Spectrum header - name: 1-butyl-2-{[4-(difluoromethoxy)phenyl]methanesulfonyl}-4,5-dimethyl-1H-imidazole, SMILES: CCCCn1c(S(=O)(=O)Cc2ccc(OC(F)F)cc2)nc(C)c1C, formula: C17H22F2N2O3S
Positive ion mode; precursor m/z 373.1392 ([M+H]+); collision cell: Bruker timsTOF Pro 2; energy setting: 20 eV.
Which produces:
1) 107.0499 28
2) 157.0465 458
3) 199.0907 103
4) 241.1710 91
5) 253.1154 29
6) 309.1778 1000
7) 373.1397 646
